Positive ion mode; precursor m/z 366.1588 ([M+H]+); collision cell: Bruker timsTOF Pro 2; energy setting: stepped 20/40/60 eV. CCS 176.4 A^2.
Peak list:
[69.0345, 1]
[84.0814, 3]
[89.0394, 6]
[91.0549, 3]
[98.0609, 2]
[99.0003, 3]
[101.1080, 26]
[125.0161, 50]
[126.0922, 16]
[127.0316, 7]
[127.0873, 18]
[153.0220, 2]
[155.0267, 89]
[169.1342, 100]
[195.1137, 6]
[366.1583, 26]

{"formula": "C18H24ClN3O3", "smiles": "COc1ccc(Cl)cc1CNC(=O)N1CCCN(C(=O)C2CC2)CC1"}
